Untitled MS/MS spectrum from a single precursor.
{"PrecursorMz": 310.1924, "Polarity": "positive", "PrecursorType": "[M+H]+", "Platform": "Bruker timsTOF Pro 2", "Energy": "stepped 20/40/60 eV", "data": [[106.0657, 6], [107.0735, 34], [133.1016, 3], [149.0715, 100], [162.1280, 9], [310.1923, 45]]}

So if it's [M+H]+, the molecule itself is 310.1924 - 1.0073 = 309.1851 Da.
Entry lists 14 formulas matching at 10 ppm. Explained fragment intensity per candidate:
C16H24FN3O2 -0.4 ppm, 100%
C11H25ClFN7 +2.3 ppm, 88%
C19H23N3O +3.3 ppm, 100%
C16H27N3OS -7.6 ppm, 100%
Tie-break: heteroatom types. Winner C19H23N3O (+3.3 ppm, RDBE 10); runner-up C16H24FN3O2 needs more element kinds.
MS2 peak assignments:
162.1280 C11H16N+, loss of C8H8N2O
149.0715 C8H9N2O+, loss of C11H15N
133.1016 C10H13+, loss of C9H11N3O
107.0735 C7H9N+, loss of C12H15N2O
106.0657 C7H8N+, loss of C12H16N2O
Cleavage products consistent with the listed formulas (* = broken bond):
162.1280 *N1CCc2cc(C)cc(C)c2C1
149.0715 *C(=O)NCc1ccc(C)nc1
107.0735 *Cc1ccc(C)nc1
106.0657 *Cc1ccc(C)nc1
What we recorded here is 6,8-dimethyl-N-[(6-methylpyridin-3-yl)methyl]-1,2,3,4-tetrahydroisoquinoline-2-carboxamide, with formula C19H23N3O and SMILES Cc1cc(C)c2c(c1)CCN(C(=O)NCc1ccc(C)nc1)C2.
